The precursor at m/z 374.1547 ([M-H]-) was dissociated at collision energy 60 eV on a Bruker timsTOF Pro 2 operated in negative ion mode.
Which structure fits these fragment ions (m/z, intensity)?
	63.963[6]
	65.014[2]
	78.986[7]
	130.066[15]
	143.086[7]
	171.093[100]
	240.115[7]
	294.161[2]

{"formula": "C19H25N3O3S", "smiles": "c1(-c2ccc(C)c(C)c2)cc(C(=O)NC2CCC(S(C)(=O)=O)CC2)[nH]n1"}
